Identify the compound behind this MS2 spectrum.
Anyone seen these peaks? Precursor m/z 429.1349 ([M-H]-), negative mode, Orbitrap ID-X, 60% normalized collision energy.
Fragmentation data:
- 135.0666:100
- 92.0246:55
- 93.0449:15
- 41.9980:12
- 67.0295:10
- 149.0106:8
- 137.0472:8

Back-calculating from [M-H]-, 429.1349 + 1.0073 yields a neutral mass of 430.1422 Da.
Neutral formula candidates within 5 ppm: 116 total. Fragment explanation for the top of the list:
C19H22N6O4S -0.3 ppm, 62%
C18H24ClFN4O5 +0.6 ppm, 62%
C17H24FN4O6P +1.0 ppm, 62%
Fragment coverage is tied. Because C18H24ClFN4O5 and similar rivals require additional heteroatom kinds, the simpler C19H22N6O4S is chosen (-0.3 ppm; RDBE 12).
Fragments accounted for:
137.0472 C5H5N4O-, loss of C14H16N2O3S
41.9980 CNO-, loss of C18H21N5O3S; cyanate
The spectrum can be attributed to N-(3,4-DIMETHOXYPHENYL)-2-[3-OXO-7-(THIOMORPHOLIN-4-YL)-2H,3H-[1,2,4]TRIAZOLO[4,3-A]PYRIMIDIN-2-YL]ACETAMIDE, C19H22N6O4S, C1CN(c2ccn3c(=O)n(CC(=O)Nc4ccc(OC)c(OC)c4)nc3n2)CCS1.
